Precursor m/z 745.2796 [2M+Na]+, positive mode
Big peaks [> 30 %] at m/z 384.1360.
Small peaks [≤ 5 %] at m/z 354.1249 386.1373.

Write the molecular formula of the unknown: C18H23N3O3S
Structural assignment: Cc1[nH]ccc1C(=O)NC1CCN(S(=O)(=O)Cc2ccccc2)CC1
Instrument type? Bruker timsTOF Pro 2
Energy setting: 20/40/60 eV combined
CCS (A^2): 257.4
